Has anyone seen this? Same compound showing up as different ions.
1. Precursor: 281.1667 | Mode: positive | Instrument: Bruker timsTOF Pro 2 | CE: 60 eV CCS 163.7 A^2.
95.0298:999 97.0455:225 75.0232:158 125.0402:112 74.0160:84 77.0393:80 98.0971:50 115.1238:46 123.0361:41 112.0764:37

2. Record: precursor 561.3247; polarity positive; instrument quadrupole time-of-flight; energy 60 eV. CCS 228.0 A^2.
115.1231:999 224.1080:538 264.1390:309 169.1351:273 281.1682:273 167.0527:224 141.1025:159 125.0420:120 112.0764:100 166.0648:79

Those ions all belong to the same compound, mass 280.1594 from 281.1667 as [M+H]+, 280.1587 from 561.3247 as [2M+H]+.
Which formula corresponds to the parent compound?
C15H21FN2O2
Assign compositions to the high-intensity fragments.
from the [M+H]+ precursor, 125.0402 C7H6FO+, 98.0971 C6H12N+, 97.0455 C6H6F+, 95.0298 C6H4F+, 75.0232 C6H3+
Chemical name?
1-(3,5-dimethylpiperazin-1-yl)-3-(4-fluorophenoxy)propan-1-one
Suggested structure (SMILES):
CC1CN(C(=O)CCOc2ccc(F)cc2)CC(C)N1
